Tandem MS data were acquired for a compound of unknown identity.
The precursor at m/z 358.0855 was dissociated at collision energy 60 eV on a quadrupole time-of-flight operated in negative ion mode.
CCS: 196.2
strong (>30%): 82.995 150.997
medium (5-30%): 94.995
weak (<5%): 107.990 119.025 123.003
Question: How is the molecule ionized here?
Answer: [M-H]-
Question: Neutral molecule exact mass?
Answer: 359.0940
Question: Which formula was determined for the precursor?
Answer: C17H16N3O4S-
Question: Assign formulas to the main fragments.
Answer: 107.990 C5H2NS-, 94.995 C5H3S-, 82.995 C4H3S-
Question: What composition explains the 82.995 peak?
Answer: C4H3S-
Question: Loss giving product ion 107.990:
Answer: C12H14N2O4
Question: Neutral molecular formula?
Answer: C17H17N3O4S
Question: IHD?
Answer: 11
Question: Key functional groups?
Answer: amide, benzene ring, thiophene
Question: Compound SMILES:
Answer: CCOc1ccc(-c2nonc2NC(=O)c2cccs2)cc1OCC
Question: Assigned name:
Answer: N-[4-(3,4-diethoxyphenyl)-1,2,5-oxadiazol-3-yl]thiophene-2-carboxamide
